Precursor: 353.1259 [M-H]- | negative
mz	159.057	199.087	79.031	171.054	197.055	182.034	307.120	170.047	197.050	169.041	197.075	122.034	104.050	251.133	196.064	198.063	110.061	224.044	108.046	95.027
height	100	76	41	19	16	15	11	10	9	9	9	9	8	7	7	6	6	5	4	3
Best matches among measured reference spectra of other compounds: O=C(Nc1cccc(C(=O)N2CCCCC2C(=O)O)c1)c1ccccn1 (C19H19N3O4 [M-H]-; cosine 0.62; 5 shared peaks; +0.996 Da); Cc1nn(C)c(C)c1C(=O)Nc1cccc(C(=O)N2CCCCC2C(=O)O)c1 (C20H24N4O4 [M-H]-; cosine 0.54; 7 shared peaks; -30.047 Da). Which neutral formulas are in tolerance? C18H18N4O4 (+1.0 ppm), C19H19FN4S (+4.9 ppm), C12H23ClN4O6 (+7.2 ppm); 80 CHNOPSFCl formulas within 10 ppm. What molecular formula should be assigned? C18H18N4O4. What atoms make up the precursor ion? C18H17N4O4-. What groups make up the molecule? carboxylic acid; amide; benzene ring; piperidine. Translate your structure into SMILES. O=C(Nc1cccc(C(=O)N2CCCCC2C(=O)O)c1)c1cnccn1. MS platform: Bruker timsTOF Pro 2. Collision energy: 60 eV. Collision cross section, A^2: 192.8.
